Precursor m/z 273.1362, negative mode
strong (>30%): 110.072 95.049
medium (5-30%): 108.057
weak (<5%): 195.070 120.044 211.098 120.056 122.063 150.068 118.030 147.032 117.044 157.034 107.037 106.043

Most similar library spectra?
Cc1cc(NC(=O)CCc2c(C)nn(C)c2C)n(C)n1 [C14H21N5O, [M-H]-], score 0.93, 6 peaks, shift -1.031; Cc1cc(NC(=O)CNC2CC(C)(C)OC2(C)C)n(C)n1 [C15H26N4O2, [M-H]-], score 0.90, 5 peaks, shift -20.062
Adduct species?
[M-H]-
Formulas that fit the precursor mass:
C14H18N4O2 (+1.8 ppm), C14H26OS2 (+3.5 ppm), C13H22O6 (+6.7 ppm); 12 CHNOPSFCl formulas within 10 ppm
Candidate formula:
C14H18N4O2
Note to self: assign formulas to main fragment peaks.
110.072 C5H8N3-; 108.057 C5H6N3-; 95.049 C6H7O-
In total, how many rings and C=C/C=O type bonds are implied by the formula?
8
Structural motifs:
amide, methoxy, aniline nitrogen, benzene ring, pyrazole
What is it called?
N-(1,3-dimethyl-1H-pyrazol-5-yl)-2-[(2-methoxyphenyl)amino]acetamide
Annotated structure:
COc1ccccc1NCC(=O)Nc1cc(C)nn1C
MS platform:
Bruker timsTOF Pro 2
Energy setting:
40 eV
CCS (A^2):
170.6
